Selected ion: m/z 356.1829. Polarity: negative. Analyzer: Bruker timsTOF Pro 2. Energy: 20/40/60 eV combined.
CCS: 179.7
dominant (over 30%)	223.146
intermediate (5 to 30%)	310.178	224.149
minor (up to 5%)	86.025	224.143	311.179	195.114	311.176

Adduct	[M+HCOO]-
Candidate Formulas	C15H25N3O4 (+0.6 ppm), C9H26N7O3P (+3.9 ppm), C13H30FN3S2 (-5.9 ppm), C13H22FN7O (-7.4 ppm), C15H26ClN5 (-9.6 ppm); 20 CHNOPSFCl formulas within 10 ppm
Formula	C15H25N3O4
Precursor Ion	C16H26N3O6-
Neutral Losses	CH2O2 (formic acid from the adduct) to 310.178
Name	N-ethyl-1-[3-(2-oxo-1,3-oxazolidin-3-yl)propanamido]cyclohexane-1-carboxamide
Smiles	CCNC(=O)C1(NC(=O)CCN2CCOC2=O)CCCCC1
